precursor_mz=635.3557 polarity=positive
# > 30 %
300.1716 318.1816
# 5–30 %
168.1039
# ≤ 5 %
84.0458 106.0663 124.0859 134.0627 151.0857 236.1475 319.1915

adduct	[2M+H]+
formula	C17H23N3O3
rdbe	8
smiles	N1C(=O)CCC(NC(=O)c2ncccc2CC)C1C1CCCO1
instrument	Bruker timsTOF Pro 2
collision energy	40 eV
ccs	266.8
